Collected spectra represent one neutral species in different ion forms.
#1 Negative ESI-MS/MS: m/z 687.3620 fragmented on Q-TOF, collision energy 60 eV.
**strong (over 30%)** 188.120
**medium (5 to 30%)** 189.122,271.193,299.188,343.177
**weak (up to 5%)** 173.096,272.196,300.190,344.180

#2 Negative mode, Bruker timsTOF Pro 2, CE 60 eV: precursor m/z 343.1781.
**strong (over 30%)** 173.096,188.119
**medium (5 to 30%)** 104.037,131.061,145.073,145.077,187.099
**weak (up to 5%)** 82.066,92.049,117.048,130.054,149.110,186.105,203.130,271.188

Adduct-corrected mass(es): 344.1846 from 687.3620 as [2M-H]-, 344.1854 from 343.1781 as [M-H]-.
{"formula": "C18H24N4O3", "fragments": "from the [2M-H]- precursor, 343.177 C18H23N4O3-, 299.188 C17H23N4O-, 271.193 C16H23N4-, 188.120 C11H14N3-", "smiles": "Cc1nn(C)c2nc(C(C)C)cc(C(=O)NC3(C(=O)O)CCCC3)c12"}
